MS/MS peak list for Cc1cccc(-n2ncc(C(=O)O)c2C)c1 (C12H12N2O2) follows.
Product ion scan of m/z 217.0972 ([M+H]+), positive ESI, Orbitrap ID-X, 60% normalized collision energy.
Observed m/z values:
Big peaks (> 30 %): 91.0539, 117.0570, 130.0649, 131.0727
Mid-size peaks (5–30 %): 65.0383, 109.0645, 132.0805, 155.0600
